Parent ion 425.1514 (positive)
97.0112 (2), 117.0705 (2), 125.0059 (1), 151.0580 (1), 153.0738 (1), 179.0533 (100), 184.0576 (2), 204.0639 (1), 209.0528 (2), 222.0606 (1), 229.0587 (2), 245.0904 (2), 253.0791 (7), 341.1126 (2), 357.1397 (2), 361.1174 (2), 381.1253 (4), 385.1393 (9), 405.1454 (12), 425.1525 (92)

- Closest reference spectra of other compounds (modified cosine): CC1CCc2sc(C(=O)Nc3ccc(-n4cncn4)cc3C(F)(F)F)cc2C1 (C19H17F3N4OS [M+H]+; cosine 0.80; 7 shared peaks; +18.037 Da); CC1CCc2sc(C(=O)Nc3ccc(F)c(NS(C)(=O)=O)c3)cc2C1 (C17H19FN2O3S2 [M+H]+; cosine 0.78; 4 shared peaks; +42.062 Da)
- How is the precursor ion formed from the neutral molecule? [M+H]+
- Deduce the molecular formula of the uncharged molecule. C21H23F3N2O2S
- Fragment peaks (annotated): 405.1454 C21H23F2N2O2S+; 385.1393 C21H22FN2O2S+; 381.1253 C19H20F3N2OS+; 253.0791 C15H13N2S+
- Putative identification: N-[4-(morpholin-4-yl)-2-(trifluoromethyl)phenyl]-4H,5H,6H,7H,8H-cyclohepta[b]thiophene-2-carboxamide
- Annotation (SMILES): O=C(Nc1ccc(N2CCOCC2)cc1C(F)(F)F)c1cc2c(s1)CCCCC2
- Instrument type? Bruker timsTOF Pro 2
- Collision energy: stepped 20/40/60 eV
- CCS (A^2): 211.0
